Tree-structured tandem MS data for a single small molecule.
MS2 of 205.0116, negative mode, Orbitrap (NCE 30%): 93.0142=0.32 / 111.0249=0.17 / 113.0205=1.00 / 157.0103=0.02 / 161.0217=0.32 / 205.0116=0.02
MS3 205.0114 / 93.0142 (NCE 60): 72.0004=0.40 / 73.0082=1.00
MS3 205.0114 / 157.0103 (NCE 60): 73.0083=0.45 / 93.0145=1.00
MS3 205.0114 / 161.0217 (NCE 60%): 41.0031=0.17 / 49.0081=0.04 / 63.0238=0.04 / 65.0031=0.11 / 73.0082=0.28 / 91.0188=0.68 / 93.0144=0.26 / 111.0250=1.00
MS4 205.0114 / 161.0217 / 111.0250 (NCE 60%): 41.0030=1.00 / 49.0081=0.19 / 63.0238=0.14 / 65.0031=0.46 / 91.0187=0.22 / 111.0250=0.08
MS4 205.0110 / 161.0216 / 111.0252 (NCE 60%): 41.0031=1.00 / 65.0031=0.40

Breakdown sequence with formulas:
C8H4F3O3-, minus C2H2F2O3 gives C6H2F-
C8H4F3O3-, minus CHFO gives C7H3F2O2-
C8H4F3O3-, minus CO2 gives C7H4F3O-, minus CF2 gives C6H4FO-
C8H4F3O3-, minus CO2 gives C7H4F3O-, minus CF2 gives C6H4FO-
Question: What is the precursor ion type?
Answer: [M-H]-
Question: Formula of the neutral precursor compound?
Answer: C8H5F3O3
Question: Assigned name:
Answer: 3-(difluoromethoxy)-5-fluorobenzoic acid
Question: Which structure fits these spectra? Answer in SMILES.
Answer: O=C(O)c1cc(F)cc(OC(F)F)c1
